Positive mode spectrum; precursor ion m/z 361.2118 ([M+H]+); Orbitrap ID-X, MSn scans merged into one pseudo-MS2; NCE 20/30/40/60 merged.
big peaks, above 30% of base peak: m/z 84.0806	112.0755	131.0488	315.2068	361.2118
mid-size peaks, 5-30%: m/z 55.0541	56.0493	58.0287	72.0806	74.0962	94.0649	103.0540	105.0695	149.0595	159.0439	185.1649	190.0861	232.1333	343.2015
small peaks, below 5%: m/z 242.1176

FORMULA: C20H28N2O4
SMILES: CC(C)N(C)C(=O)C1CCN(C(=O)CCc2ccc(C(=O)O)cc2)CC1
